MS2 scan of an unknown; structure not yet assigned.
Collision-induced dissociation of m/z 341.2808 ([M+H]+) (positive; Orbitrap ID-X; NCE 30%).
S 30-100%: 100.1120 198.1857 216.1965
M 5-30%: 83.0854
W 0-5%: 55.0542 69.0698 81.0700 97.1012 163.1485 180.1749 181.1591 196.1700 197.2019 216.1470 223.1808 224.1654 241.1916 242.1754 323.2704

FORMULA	C19H36N2O3
SMILES	O=C(O)CCCCCCCCCCCNC(=O)NC1CCCCC1
NAME	CUDA
